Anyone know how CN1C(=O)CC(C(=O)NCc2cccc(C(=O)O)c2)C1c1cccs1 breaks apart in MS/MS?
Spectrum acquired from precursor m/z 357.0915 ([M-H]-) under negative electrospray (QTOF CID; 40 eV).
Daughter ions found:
123.0279 60
146.0591 100
180.0494 42
180.9634 23
Ion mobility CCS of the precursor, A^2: 187.8
